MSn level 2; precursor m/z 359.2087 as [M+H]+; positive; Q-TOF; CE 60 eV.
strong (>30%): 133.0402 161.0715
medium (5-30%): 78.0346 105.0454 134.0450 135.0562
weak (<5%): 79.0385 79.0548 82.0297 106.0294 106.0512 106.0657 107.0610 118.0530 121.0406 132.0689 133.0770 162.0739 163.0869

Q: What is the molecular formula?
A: C19H26N4O3
Q: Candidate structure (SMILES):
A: NC(=O)C1CCC(C2CCN(C(=O)c3ccc(N4CCC4)nc3)CC2)O1
Q: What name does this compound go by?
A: (2R,5S)-5-{1-[6-(azetidin-1-yl)pyridine-3-carbonyl]piperidin-4-yl}oxolane-2-carboxamide
